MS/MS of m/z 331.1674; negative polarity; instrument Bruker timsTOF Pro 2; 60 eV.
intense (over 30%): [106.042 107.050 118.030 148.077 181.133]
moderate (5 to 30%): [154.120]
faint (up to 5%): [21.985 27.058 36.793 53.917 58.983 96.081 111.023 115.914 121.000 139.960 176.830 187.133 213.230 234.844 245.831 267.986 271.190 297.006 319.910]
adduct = [M-H]-
formula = C18H24N2O4
smiles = CC1CCN(CC(=O)N2CCOc3ccccc3C2C(=O)O)CC1
